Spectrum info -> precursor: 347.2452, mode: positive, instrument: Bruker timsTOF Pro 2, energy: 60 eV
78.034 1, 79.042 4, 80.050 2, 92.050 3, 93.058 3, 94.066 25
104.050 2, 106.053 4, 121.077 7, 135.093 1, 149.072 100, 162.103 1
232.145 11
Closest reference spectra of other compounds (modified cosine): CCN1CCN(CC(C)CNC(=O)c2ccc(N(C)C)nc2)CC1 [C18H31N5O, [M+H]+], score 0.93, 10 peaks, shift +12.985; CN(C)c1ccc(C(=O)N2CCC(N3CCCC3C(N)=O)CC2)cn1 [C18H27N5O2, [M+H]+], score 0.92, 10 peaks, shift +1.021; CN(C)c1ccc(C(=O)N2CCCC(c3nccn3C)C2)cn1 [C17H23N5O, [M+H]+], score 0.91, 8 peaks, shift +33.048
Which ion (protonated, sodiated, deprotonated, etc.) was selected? [M+H]+
What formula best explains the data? C19H30N4O2
Key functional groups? amide; tertiary amine; pyridine; morpholine; pyrrolidine
Assigned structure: CC1CN(CC2CCCN2C(=O)c2ccc(N(C)C)nc2)CC(C)O1
